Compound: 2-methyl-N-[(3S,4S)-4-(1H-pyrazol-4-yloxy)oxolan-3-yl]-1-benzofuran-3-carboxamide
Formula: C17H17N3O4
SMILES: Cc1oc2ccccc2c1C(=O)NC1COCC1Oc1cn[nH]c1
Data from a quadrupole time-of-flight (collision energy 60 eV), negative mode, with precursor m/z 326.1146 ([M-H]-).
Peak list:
82.018   999, 83.025   123, 130.042   141, 131.050   689, 184.041   21
CCS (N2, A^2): 177.0
